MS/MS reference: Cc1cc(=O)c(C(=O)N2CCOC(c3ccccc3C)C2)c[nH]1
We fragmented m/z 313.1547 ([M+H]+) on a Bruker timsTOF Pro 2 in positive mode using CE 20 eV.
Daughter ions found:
strong (>30%): 154.051 178.124 179.083 295.145 313.155
medium (5-30%): 136.041 160.113
weak (<5%): 143.087 242.118 256.098
